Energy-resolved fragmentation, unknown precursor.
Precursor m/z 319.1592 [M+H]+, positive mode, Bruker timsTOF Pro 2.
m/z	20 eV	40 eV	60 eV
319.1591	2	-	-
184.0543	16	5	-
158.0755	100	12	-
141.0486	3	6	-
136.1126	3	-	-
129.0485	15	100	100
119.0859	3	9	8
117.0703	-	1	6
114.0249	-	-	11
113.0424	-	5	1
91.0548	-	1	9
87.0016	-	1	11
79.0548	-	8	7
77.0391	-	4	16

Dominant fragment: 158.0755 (C6H12N3S+) at low energy, 129.0485 (C5H9N2S+) at high energy.
{"fragments": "184.0543 C7H10N3OS+; 158.0755 C6H12N3S+; 129.0485 C5H9N2S+; 114.0249 C4H6N2S+; 87.0016 C2H3N2S+; 77.0391 C6H5+", "formula": "C16H22N4OS", "smiles": "Cc1ccccc1CCNC(=O)NCc1nnc(C(C)C)s1"}
